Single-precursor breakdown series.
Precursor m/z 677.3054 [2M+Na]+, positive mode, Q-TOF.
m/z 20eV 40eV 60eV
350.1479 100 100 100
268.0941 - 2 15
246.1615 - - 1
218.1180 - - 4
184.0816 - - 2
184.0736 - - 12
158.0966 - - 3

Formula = C18H21N3O3
Name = (2R,3S)-3-(3-cyclopropyl-1,2,4-oxadiazol-5-yl)-2-methyl-4-(3-methylbenzoyl)morpholine
Smiles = Cc1cccc(C(=O)N2CCOC(C)C2c2nc(C3CC3)no2)c1
